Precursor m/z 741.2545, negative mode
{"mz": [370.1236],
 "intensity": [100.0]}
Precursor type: [2M-H]-
Neutral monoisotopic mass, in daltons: 371.1304
Molecular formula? C19H21N3O3S
MS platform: Bruker timsTOF Pro 2
Collision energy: 20 eV
Collision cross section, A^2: 268.6
